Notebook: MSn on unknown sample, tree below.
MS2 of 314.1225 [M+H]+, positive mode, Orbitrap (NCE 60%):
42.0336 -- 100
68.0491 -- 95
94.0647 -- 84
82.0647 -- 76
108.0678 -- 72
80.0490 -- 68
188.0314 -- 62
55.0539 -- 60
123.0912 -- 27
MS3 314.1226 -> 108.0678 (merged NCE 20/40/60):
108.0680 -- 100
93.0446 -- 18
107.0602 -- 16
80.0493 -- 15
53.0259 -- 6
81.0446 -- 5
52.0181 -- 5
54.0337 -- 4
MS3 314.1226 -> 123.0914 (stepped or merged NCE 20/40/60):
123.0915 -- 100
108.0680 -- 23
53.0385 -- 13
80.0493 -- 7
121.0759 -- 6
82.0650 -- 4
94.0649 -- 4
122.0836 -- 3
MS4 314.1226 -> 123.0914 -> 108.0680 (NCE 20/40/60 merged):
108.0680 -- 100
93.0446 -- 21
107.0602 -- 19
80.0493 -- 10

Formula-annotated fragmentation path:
C13H15F3N5O+ -(C6H4F3N3O)-> C7H11N2+ -(CH3)-> C6H8N2+
Formula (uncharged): C13H14F3N5O. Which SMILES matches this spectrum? FC(F)(F)c1cccc(OC2CN(CCn3ccnn3)C2)n1.
